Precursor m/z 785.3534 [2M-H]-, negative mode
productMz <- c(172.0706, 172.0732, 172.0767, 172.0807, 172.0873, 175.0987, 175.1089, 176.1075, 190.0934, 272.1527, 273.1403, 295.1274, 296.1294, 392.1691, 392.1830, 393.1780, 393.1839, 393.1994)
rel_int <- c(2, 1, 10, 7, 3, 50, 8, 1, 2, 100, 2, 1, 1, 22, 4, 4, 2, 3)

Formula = C21H23N5O3
Precursor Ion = C42H45N10O6-
Fragments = 272.1527 C14H18N5O-, 175.0987 C9H11N4-, 172.0767 C11H10NO-
Name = 1-(2-hydroxybenzoyl)-N-[3-(propan-2-yl)-[1,2,4]triazolo[4,3-a]pyridin-6-yl]pyrrolidine-2-carboxamide
Smiles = CC(C)c1nnc2ccc(NC(=O)C3CCCN3C(=O)c3ccccc3O)cn12
Instrument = Bruker timsTOF Pro 2
Collision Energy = 60 eV
Ccs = 271.1
